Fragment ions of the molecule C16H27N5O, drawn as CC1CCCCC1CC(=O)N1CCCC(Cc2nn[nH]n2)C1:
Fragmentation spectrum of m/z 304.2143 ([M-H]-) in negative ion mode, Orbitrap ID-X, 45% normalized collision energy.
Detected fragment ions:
BIG PEAKS: 42.009,137.097,166.109
MID-SIZE PEAKS: 304.214
